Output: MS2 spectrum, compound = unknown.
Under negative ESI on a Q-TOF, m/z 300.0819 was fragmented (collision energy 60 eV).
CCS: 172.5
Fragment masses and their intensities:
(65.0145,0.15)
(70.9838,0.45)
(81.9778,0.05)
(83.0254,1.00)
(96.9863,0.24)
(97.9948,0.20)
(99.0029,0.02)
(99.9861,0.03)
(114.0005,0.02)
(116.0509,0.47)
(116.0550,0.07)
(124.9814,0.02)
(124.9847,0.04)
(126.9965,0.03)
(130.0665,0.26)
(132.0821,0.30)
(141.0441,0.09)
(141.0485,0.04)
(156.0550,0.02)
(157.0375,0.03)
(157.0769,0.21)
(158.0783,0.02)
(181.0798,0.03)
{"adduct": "[M-H]-", "neutral_mass": "301.0885", "precursor_ion": "C15H14N3O2S-", "formula": "C15H15N3O2S", "rdbe": "10", "smiles": "CC1Cc2ccccc2N1C(=O)c1csc(NC(C)=O)n1"}
